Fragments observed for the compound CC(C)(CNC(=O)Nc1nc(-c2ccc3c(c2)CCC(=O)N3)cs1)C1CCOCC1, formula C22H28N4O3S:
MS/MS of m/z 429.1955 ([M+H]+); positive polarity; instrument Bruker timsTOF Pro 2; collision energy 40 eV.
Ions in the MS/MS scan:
<peaks>
(141.128 : 0.03);
(204.052 : 0.03);
(246.070 : 1.00);
(248.068 : 0.06);
(272.049 : 0.34);
(274.047 : 0.03)
</peaks>
